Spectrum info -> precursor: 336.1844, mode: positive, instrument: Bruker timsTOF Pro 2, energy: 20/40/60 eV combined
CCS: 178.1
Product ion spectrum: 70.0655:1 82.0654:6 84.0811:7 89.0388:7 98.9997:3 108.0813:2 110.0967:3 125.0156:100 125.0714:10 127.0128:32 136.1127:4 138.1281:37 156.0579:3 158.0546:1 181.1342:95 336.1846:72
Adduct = [M+H]+
Candidate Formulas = C18H26ClN3O (+2.0 ppm), C16H25N5OS (-2.6 ppm), C21H22FN3 (-7.9 ppm), C15H26FNO6 (+8.1 ppm); 27 CHNOPSFCl formulas within 10 ppm
Formula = C18H26ClN3O
Rdbe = 7
Groups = tertiary amine, urea, benzene ring, piperidine, aryl chloride
Smiles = c1(Cl)ccccc1CN(C)C(=O)NC1CCN(CC(=C)C)CC1
